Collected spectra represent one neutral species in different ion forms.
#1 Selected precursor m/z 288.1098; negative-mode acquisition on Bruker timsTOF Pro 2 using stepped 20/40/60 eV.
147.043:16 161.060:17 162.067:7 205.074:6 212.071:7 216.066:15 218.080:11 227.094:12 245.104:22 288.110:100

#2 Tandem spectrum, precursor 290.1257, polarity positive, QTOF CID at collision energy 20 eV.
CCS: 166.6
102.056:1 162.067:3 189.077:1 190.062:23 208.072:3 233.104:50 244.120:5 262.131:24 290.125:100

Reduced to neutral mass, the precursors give 289.1171 from 288.1098 as [M-H]-, 289.1184 from 290.1257 as [M+H]+.
Question: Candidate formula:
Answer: C13H15N5O3
Question: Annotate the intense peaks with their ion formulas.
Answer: from the [M+H]+ precursor, 262.131 C12H16N5O2+, 244.120 C12H14N5O+, 233.104 C11H13N4O2+, 190.062 C9H8N3O2+, 162.067 C8H8N3O+
Question: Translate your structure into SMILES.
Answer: Cc1cc(C(=O)N2CCNC(=O)C2)c2c(=O)[nH]n(C)c2n1
